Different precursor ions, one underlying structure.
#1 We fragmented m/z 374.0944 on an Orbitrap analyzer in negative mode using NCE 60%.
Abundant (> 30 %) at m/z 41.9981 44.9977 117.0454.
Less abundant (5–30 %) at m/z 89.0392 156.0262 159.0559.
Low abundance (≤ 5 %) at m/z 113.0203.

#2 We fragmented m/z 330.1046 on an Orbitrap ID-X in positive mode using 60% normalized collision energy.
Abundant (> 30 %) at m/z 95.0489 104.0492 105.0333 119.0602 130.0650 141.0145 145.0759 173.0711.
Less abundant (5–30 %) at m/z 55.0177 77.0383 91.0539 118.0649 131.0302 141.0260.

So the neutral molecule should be 329.0962 from 374.0944 as [M+HCOO]-, 329.0973 from 330.1046 as [M+H]+.
- Which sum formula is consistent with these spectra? C17H13F2N3O2
- Fragmentation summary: from the [M+H]+ precursor, 173.0711 C10H9N2O+, 145.0759 C9H9N2+, 141.0145 C7H3F2O+, 119.0602 C7H7N2+, 105.0333 C7H5O+
- Compound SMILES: O=C(NCCc1nnc(-c2ccccc2)o1)c1ccc(F)c(F)c1
